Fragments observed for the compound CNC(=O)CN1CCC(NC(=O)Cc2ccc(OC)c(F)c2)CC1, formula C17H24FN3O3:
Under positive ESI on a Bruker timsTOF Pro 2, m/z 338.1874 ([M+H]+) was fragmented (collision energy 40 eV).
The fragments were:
  {70.066, 574}
  {96.081, 752}
  {101.072, 205}
  {113.108, 216}
  {139.056, 891}
  {155.119, 205}
  {236.109, 999}
Ion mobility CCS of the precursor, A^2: 185.2
